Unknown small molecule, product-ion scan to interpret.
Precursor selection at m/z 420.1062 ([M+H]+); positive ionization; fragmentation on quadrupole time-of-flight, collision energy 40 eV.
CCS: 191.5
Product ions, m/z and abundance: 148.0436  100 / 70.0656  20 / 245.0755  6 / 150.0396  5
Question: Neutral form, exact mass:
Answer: 419.0985
Question: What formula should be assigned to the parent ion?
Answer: C16H23FN3O5S2+
Question: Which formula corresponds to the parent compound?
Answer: C16H22FN3O5S2
Question: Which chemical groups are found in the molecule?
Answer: amide; sulfonamide; benzene ring; piperazine; pyrrolidine; aryl fluoride
Question: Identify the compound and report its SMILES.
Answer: CS(=O)(=O)N1CCCC1C(=O)N1CCN(S(=O)(=O)c2ccccc2F)CC1
